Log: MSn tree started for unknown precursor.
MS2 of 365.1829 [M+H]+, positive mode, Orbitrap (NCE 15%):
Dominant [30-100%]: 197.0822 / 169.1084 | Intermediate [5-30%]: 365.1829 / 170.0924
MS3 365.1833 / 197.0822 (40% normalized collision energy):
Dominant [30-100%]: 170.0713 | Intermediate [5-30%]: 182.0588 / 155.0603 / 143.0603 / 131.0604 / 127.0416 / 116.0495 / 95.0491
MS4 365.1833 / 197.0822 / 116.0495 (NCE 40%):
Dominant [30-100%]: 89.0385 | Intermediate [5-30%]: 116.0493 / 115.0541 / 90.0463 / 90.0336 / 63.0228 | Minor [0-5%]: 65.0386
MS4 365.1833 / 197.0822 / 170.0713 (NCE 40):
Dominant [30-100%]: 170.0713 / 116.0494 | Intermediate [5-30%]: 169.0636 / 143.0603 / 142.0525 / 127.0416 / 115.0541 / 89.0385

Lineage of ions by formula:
C18H21N8O+, minus C7H12N4O gives C11H9N4+, minus CHN gives C10H8N3+
FORMULA	C18H20N8O
SMILES	Cc1c(C(=O)Nc2[nH]nc3c2c(-c2ccccc2)nn3C)nnn1C(C)C
